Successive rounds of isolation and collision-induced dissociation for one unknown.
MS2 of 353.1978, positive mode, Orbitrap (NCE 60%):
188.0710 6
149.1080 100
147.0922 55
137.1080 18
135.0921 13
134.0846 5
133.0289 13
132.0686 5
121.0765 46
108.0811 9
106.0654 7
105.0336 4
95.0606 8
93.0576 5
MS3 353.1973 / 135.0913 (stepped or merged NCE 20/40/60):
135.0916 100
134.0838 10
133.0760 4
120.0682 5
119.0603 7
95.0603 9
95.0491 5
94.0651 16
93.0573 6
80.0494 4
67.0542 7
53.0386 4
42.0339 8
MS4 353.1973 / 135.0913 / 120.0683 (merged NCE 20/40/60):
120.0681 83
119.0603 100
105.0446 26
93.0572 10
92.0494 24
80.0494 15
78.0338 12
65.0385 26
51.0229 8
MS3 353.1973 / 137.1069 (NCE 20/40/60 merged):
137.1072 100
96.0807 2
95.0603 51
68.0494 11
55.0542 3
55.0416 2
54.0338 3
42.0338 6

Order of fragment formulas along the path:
C20H25N4O2+, minus C12H14N2O2 gives C8H11N2+, minus CH3 gives C7H8N2+
C20H25N4O2+, minus C12H12N2O2 gives C8H13N2+
1. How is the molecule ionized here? [M+H]+
2. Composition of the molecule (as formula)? C20H24N4O2
3. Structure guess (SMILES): Cn1nc2c(c1CNC(=O)c1cccc(C(=O)NC3CC3)c1)CCCC2
